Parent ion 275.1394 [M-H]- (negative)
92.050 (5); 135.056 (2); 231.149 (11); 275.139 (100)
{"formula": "C15H20N2O3", "fragments": "231.149 C14H19N2O-, 92.050 C6H6N-", "smiles": "Cc1cc(C(=O)N2CCC(CCC(=O)O)CC2)ccn1", "instrument": "Orbitrap ID-X", "collision_energy": "20% (normalized)"}
